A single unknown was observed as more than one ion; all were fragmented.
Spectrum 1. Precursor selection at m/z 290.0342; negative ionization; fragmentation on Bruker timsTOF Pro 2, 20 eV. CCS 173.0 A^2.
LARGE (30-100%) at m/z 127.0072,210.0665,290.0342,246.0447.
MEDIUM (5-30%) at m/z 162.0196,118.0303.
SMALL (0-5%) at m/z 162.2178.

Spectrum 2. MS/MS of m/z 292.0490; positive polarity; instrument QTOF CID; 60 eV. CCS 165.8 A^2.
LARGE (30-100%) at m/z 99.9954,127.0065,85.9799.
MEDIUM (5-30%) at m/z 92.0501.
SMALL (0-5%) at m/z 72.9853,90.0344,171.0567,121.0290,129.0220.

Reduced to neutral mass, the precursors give 291.0415 from 290.0342 as [M-H]-, 291.0417 from 292.0490 as [M+H]+.
{"formula": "C13H10ClN3O3", "fragments": "from the [M+H]+ precursor, 127.0065 C5H4ClN2+, 92.0501 C6H6N+", "smiles": "Cc1ncc(Cl)c(C(=O)Nc2cccc(C(=O)O)c2)n1"}
